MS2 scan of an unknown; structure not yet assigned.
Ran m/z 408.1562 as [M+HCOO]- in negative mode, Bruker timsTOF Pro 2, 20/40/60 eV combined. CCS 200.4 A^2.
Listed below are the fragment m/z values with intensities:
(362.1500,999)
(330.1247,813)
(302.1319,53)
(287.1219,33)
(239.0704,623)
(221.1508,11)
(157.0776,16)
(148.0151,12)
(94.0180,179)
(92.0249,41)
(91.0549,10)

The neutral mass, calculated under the [M+HCOO]- assumption, is 408.1562 - 44.9982 = 363.1580 Da.
How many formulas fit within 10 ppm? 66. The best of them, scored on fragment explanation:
C11H19F2N9O3 +0.3 ppm, 100%
C21H21N3O3 -0.8 ppm, 100%
C16H22ClN7O +1.5 ppm, 100%
C15H22N7O2P +2.0 ppm, 100%
Tied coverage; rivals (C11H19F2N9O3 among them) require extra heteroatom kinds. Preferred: C21H21N3O3, -0.8 ppm, RDBE 13.
Going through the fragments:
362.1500 C21H20N3O3-, loss of formic acid from the adduct (CH2O2)
330.1247 C20H16N3O2-, loss of C2H6O3
302.1319 C19H16N3O-, loss of C3H6O4
94.0180 C4H2N2O-, loss of C18H20NO4
92.0249 C4H2N3-, loss of C18H20O5
Suggested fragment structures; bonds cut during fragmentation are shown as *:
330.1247 *C(=O)C(Cc1ccccc1)NC(=O)c1cnn(Cc2ccccc2)c1
302.1319 *C(Cc1ccccc1)NC(=O)c1cnn(Cc2ccccc2)c1
94.0180 *C(=O)c1cnn(*)c1
Pretty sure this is COC(=O)C(Cc1ccccc1)NC(=O)c1cnn(Cc2ccccc2)c1 - formula checks out as C21H21N3O3.
